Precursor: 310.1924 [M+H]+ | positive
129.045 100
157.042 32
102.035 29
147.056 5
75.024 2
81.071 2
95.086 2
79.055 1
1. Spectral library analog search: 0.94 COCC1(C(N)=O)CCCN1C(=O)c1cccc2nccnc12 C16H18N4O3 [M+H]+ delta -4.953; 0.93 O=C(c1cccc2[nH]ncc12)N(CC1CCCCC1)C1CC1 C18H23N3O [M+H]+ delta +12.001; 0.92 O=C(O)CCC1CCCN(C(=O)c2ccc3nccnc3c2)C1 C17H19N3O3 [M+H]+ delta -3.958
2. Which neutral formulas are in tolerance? C19H23N3O (+3.3 ppm), C15H29ClFNO2 (-6.3 ppm), C14H23F4N3 (+7.5 ppm), C12H20FN9 (+8.3 ppm); 14 CHNOPSFCl formulas within 10 ppm
3. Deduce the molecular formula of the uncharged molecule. C19H23N3O
4. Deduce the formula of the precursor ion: C19H24N3O+
5. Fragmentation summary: 157.042 C9H5N2O+, 129.045 C8H5N2+
6. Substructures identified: amide, benzene ring
7. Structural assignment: C(=O)(c1cccc2nccnc12)N1CC2(CCCC2)C1C(C)C
8. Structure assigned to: 5-[1-(propan-2-yl)-2-azaspiro[3.4]octane-2-carbonyl]quinoxaline
9. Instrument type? Bruker timsTOF Pro 2
10. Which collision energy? 60 eV
11. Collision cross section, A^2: 174.4
